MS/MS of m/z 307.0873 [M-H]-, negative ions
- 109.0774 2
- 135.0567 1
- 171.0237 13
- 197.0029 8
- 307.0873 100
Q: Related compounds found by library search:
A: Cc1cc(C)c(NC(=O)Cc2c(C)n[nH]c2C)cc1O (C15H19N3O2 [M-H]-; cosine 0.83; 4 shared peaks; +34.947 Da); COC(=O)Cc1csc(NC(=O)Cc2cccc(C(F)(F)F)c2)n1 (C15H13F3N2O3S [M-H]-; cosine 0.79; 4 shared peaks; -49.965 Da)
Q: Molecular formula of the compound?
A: C13H16N4O3S
Q: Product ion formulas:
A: 197.0029 C7H5N2O3S-, 171.0237 C6H7N2O2S-
Q: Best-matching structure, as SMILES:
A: CCn1ncc(C(=O)Nc2ccc(S(N)(=O)=O)cc2)c1C
Q: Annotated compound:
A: 1-ethyl-5-methyl-N-(4-sulfamoylphenyl)-1H-pyrazole-4-carboxamide
Q: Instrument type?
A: Orbitrap ID-X
Q: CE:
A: 20% (normalized)
